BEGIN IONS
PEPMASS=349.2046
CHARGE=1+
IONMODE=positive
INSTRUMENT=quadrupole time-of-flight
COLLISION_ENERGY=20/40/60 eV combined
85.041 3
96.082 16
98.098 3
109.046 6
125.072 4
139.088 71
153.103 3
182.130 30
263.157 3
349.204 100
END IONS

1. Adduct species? [M+H]+
2. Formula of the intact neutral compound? C18H25FN4O2
3. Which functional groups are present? amide; tertiary amine; urea; benzene ring; piperidine; aryl fluoride
4. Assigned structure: CN(Cc1cccc(F)c1)C(=O)CN1CCC(N2CCNC2=O)CC1
